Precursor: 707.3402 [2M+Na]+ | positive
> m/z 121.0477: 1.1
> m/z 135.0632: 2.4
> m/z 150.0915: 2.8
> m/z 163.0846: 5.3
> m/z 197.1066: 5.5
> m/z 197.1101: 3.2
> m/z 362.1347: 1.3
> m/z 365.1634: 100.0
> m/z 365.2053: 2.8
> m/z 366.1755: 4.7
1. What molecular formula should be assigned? C20H23FN2O2
2. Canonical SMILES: CC(Oc1ccccc1F)C(=O)N1CCN(Cc2ccccc2)CC1
3. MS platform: Bruker timsTOF Pro 2
4. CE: 60 eV
5. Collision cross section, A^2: 283.0
